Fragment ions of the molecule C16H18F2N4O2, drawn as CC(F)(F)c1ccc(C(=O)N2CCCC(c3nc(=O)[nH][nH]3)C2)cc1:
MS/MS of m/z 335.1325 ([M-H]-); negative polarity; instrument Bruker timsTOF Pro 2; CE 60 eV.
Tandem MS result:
121.045 / 100 <C8H6F->; 165.077 / 12 <C7H9N4O->; 141.049 / 8; 136.053 / 7; 125.046 / 7 <C4H5N4O->; 176.070 / 7; 136.050 / 6 <C6H6N3O->; 138.069 / 6; 140.053 / 6; 189.069 / 5; 98.038 / 5; 120.052 / 5
